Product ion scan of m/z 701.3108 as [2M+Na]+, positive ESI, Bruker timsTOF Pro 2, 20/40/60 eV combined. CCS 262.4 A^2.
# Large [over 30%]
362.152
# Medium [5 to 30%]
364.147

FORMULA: C16H25N3O3S
PRECURSOR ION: C32H50N6NaO6S2+
